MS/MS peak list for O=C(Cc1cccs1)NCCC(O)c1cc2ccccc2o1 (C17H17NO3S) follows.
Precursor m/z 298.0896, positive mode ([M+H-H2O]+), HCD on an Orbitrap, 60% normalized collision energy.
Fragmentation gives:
```text
97.0103 <7> C5H5S+
115.0540 <8> C9H7+
125.0053 <2> C6H5OS+
128.0618 <58> C10H8+
129.0696 <100> C10H9+
145.0646 <7> C10H9O+
157.0647 <44> C11H9O+
```
